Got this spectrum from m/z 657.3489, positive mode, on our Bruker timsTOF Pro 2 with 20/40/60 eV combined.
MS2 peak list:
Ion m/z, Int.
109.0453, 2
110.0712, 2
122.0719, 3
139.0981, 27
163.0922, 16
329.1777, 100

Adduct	[2M+H]+
Formula	C18H21FN4O
Smiles	C1(n2cnnc2CNC(=O)C2(c3cccc(F)c3)CCCC2)CC1
